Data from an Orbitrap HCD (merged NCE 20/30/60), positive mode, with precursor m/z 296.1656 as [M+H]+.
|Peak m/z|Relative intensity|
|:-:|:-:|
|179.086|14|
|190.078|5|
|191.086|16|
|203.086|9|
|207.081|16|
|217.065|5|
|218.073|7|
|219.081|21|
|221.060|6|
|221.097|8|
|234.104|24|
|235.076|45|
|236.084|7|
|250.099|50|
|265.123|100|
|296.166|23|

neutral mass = 295.1572
formula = C19H21NO2
fragments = 265.123 C18H17O2+; 250.099 C17H14O2+; 235.076 C16H11O2+
name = Nuciferine
smiles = c1cccc2c1-c1c(OC)c(OC)cc3c1C(C2)N(C)CC3
reported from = Nelumbo nucifera, Colubrina faralaotra, among others
